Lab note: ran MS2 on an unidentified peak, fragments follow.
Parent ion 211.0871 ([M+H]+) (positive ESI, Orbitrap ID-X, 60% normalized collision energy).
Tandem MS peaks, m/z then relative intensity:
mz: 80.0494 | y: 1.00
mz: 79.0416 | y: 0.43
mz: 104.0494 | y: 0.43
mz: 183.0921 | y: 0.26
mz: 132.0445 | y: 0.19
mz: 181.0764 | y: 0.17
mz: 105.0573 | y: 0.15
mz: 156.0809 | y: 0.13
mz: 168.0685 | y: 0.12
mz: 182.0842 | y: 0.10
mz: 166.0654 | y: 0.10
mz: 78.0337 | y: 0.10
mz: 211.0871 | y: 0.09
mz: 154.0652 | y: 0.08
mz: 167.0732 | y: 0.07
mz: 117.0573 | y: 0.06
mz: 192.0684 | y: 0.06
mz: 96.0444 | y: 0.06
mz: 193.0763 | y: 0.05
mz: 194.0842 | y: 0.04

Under [M+H]+, neutral M equals 211.0871 - 1.0073 = 210.0798 Da.
Searched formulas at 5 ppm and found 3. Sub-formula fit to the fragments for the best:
C5H12ClFN6 +1.1 ppm, 30%
C13H10N2O +2.4 ppm, 100%
C10H11FN2O2 -3.0 ppm, 67%
Consensus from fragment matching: C13H10N2O (+2.4 ppm error, RDBE 10).
With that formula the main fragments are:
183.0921 C12H11N2+, loss of carbon monoxide (CO)
181.0764 C12H9N2+, loss of formaldehyde (CH2O)
132.0445 C8H6NO+, loss of C5H5N
105.0573 C7H7N+, loss of C6H4NO
104.0494 C7H6N+, loss of C6H5NO
80.0494 C5H6N+, loss of C8H5NO
79.0416 C5H5N+, loss of C8H6NO
Class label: Carbonyl compounds
Answer: C13H10N2O, O=C(C=Cc1cccnc1)c1ccncc1
